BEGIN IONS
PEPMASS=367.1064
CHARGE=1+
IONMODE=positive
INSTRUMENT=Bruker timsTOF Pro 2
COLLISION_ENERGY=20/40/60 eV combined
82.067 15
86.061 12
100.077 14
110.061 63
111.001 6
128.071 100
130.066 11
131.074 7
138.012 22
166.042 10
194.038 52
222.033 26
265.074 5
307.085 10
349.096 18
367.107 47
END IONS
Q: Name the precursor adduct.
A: [M+H]+
Q: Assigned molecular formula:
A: C17H19ClN2O5
Q: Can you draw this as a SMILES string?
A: O=C(O)CC1CN(C(=O)C2CCN(c3ccc(Cl)cc3)C2=O)CCO1
Q: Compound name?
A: 2-{4-[1-(4-chlorophenyl)-2-oxopyrrolidine-3-carbonyl]morpholin-2-yl}acetic acid
